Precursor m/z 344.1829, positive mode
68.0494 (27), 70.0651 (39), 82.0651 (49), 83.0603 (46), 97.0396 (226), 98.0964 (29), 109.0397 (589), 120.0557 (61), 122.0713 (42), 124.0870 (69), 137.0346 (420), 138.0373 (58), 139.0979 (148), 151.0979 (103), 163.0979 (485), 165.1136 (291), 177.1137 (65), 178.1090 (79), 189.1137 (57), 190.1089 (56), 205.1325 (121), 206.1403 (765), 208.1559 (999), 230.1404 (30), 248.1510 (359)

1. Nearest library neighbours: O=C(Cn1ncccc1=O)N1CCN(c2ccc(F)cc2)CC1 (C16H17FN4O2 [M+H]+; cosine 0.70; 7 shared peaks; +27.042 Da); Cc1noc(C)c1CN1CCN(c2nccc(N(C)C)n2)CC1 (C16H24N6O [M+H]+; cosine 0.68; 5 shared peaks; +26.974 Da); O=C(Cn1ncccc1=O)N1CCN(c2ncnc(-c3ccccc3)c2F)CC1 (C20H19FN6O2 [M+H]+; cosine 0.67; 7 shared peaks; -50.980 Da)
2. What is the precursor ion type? [M+H]+
3. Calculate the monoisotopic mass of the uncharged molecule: 343.1757
4. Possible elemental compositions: C16H21N7O2 (-0.1 ppm), C10H27Cl2N9 (-3.0 ppm), C11H21F4N7O (+3.6 ppm), C14H26N5O3P (-5.0 ppm); 20 CHNOPSFCl formulas within 5 ppm
5. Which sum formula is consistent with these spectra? C16H21N7O2
6. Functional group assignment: amide, piperazine, pyrimidine
7. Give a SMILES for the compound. C(=O)(COc1ncccn1)N1CCN(c2ccc(N(C)C)nn2)CC1
8. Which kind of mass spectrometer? Orbitrap ID-X
9. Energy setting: NCE 45%
